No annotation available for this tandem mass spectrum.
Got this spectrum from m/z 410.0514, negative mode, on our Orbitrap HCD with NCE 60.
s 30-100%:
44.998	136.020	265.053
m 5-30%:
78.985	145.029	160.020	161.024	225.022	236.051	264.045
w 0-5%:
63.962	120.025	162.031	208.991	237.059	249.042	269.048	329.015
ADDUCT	[M+HCOO]-
NEUTRAL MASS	365.0533
PRECURSOR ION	C18H14F2NO6S-
FRAGMENTS	145.029 C9H5O2-, 136.020 C7H3FNO-, 78.985 CH3O2S-, 63.962 O2S-
FORMULA	C17H13F2NO4S
RDBE	11
GROUPS	alcohol, nitrile, benzene ring, aryl fluoride
SMILES	CS(=O)(=O)c1ccc(Oc2cc(F)cc(C#N)c2)c2c1C(O)C(F)C2
NAME	HIF-2alpha-IN-2
